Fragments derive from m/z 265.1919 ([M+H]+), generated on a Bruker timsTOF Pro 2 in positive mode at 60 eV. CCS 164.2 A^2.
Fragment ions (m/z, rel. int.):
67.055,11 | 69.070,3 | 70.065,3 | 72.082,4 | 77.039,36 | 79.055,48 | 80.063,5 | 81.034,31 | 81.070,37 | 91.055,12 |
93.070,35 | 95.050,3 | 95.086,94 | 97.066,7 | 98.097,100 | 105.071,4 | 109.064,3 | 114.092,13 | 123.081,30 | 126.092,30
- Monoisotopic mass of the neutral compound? 264.1838
- Parent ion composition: C15H25N2O2+
- Fragment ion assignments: 126.092 C7H12NO+; 98.097 C6H12N+; 95.086 C7H11+; 93.070 C7H9+; 81.070 C6H9+; 81.034 C5H5O+; 79.055 C6H7+; 77.039 C6H5+
- What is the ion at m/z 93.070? C7H9+
- From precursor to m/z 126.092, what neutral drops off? C8H13NO
- What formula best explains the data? C15H24N2O2
- Calc. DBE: 5
- Can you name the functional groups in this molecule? amide; piperidine
- Translate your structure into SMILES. CC1CCC(C(N)=O)CN1C(=O)C=C1CCCCC1
